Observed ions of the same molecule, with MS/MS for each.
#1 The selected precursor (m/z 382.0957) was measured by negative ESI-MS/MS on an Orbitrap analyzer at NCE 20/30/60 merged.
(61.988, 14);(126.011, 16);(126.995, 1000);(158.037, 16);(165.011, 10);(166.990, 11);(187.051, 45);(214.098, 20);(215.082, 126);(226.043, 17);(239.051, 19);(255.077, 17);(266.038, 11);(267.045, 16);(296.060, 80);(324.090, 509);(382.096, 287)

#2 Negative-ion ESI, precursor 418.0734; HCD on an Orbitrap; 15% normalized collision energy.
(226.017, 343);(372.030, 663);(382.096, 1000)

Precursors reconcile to 383.1030 from 382.0957 as [M-H]-, 383.1040 from 418.0734 as [M+Cl]-.
Assigned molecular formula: C20H18ClN3O3
Major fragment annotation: from the [M+Cl]- precursor, 382.096 C20H17ClN3O3-
Predicted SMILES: CCOc1ccc(-c2cccc(NC(=O)COc3ccc(Cl)cc3)c2)nn1
